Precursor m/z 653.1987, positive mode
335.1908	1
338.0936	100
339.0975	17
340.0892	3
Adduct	[2M+Na]+
Formula	C16H17N3O2S
Fragments	338.0936 C16H17N3NaO2S+
Instrument	Bruker timsTOF Pro 2
Collision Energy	40 eV
Ccs	246.4
